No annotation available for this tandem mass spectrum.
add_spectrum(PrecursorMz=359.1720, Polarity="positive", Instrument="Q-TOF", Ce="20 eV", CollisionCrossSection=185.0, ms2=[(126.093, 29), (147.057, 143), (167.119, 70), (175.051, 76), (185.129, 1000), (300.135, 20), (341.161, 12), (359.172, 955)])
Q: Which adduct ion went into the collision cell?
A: [M+H]+
Q: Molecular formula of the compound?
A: C18H22N4O4
Q: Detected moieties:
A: amide; benzene ring; pyrrolidine; imidazole
Q: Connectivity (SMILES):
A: O=C(Cn1c(=O)[nH]c2ccccc21)N1CC2COCCC2(C(=O)NC)C1
